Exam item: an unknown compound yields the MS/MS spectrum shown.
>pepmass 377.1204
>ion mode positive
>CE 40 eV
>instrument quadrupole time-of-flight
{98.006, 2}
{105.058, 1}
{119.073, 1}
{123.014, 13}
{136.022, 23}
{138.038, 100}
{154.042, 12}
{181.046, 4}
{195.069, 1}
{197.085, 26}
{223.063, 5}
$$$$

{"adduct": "[M+H]+", "neutral_mass": "376.1125", "precursor_ion": "C18H22ClN4OS+", "fragments": "197.085 C10H14ClN2+; 138.038 C7H8NS+; 136.022 C7H6NS+", "formula": "C18H21ClN4OS", "name": "4-(2-chlorophenyl)-N-[cyclopropyl(1,3-thiazol-2-yl)methyl]piperazine-1-carboxamide", "smiles": "O=C(NC(c1nccs1)C1CC1)N1CCN(c2ccccc2Cl)CC1"}
